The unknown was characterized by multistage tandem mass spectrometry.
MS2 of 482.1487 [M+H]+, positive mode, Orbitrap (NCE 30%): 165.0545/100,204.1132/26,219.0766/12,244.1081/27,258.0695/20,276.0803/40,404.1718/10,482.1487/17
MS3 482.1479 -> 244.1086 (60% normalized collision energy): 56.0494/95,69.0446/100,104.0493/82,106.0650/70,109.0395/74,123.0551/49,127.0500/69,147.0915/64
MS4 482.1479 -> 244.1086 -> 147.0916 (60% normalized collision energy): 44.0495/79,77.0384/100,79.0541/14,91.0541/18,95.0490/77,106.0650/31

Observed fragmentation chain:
C23H24N5O5S+ -(C10H10N2O3S)-> C13H14N3O2+ -(C4H3NO2)-> C9H11N2+
Formula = C23H23N5O5S
Smiles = O(C)c1ccc(-c2nnc(SCC(=O)Nc3c(C)n(C)n(-c4ccccc4)c3=O)o2)cc1OC
